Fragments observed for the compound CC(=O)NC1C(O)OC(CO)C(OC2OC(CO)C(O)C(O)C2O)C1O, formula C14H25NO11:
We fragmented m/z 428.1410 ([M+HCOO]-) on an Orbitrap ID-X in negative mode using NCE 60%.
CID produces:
131.0343 9 C5H7O4-
119.0343 3 C4H7O4-
113.0238 18 C5H5O3-
101.0238 25 C4H5O3-
95.0132 4 C5H3O2-
89.0238 47 C3H5O3-
87.0081 6 C3H3O3-
85.0289 6 C4H5O2-
73.0289 3 C3H5O2-
71.0133 53 C3H3O2-
59.0132 100 C2H3O2-
44.9977 3 CHO2-
